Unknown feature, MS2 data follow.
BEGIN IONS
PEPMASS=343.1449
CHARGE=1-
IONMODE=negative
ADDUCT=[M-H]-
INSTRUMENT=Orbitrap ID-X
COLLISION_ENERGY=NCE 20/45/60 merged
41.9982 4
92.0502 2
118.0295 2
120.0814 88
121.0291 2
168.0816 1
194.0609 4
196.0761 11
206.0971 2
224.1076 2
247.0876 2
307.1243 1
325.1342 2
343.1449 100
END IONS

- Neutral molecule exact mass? 344.1525
- What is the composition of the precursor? C22H19N2O2-
- The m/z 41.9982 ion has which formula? CNO-
- Signature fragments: 41.9982 = cyanate
- Give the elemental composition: C22H20N2O2
- What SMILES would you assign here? Cc1cccc(C)c1NC(=O)c1ccccc1NC(=O)c1ccccc1
